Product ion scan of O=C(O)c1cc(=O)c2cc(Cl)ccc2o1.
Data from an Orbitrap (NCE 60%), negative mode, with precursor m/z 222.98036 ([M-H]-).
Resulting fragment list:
Minor	49.00794 / 65.00271 / 87.02346 / 89.00266 / 124.97927
Moderate	111.00025 / 135.00003 [C8H4Cl-] / 178.98979 [C9H4ClO2-]
Major	75.02348 / 115.01842 [C8H3O-] / 143.01321 [C9H3O2-]
